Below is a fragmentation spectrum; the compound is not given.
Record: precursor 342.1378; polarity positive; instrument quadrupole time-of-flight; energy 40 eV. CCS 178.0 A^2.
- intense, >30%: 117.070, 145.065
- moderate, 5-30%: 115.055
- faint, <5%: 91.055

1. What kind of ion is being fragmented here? [M+H]+
2. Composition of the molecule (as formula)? C19H20ClN3O
3. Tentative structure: O=C(c1cccc2c1CCC2)N1CCN(c2ncccc2Cl)CC1
4. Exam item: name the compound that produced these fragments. 1-(3-chloropyridin-2-yl)-4-(2,3-dihydro-1H-indene-4-carbonyl)piperazine
